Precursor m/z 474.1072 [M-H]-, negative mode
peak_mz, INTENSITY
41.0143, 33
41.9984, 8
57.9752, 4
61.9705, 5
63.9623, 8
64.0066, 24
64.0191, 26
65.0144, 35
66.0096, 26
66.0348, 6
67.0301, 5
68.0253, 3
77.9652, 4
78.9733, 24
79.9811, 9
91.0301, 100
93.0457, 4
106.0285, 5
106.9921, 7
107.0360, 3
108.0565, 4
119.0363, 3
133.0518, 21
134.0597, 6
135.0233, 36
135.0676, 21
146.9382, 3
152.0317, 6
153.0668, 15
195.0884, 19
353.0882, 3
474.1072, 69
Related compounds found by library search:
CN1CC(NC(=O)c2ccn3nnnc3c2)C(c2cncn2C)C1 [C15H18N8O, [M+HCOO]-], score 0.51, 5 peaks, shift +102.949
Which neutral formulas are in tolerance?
C24H13N9O3 (+0.7 ppm), C16H23ClFN9OS2 (+1.1 ppm), C16H27Cl2F4NO6 (-1.4 ppm), C18H23F2N5O4S2 (-3.1 ppm), C13H26F4N3O7PS (-4.3 ppm); 181 CHNOPSFCl formulas within 5 ppm
Formula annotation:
C18H23F2N5O4S2
Assign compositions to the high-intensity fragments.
135.0233 C3H7N2O2S-, 106.9921 CH3N2O2S-, 79.9811 H2NO2S-, 78.9733 HNO2S-, 63.9623 O2S-
Predicted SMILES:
CC(Nc1cc(NS(=O)(=O)N2CCC2)nc(SCc2cccc(F)c2F)n1)C(O)CO
Instrument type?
Orbitrap ID-X, MSn scans merged into one pseudo-MS2
CE:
NCE 20/40/45/60 merged
